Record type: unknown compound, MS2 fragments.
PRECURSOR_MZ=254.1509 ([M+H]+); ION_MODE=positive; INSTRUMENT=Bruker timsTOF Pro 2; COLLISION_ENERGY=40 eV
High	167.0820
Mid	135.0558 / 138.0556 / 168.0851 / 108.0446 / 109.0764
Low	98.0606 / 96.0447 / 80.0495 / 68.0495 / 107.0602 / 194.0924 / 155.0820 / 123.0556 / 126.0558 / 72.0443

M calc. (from [M+H]+): 254.1509 - 1.0073 = 253.1436 Da
Formula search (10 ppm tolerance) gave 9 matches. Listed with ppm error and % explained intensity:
C12H19N3O3 +3.9 ppm, 95%
C10H16FN7 -5.9 ppm, 9%
C12H19F4N -6.9 ppm, 2%
C7H20ClN7O +7.3 ppm, 62%
Top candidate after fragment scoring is C12H19N3O3 at +3.9 ppm with RDBE 5.
Taking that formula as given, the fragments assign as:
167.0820 C8H11N2O2+, loss of C4H9NO
138.0556 C7H8NO2+, loss of C5H12N2O
135.0558 C7H7N2O+, loss of C5H13NO2
109.0764 C6H9N2+, loss of C6H11NO3
108.0446 C6H6NO+, loss of C6H14N2O2
107.0602 C6H7N2+, loss of C6H13NO3
98.0606 C5H8NO+, loss of C7H12N2O2
80.0495 C5H6N+, loss of C7H14N2O3
68.0495 C4H6N+, loss of C8H14N2O3
Fragment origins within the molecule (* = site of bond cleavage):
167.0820 *Cn1nc(C)c(C(=O)OC)c1C
109.0764 *Cn1nc(C)c(*)c1C
107.0602 *Cn1nc(C)c(*)c1C
98.0606 *CC(=O)NC(C)C
So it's COC(=O)c1c(C)nn(CC(=O)NC(C)C)c1C, which fits C12H19N3O3.
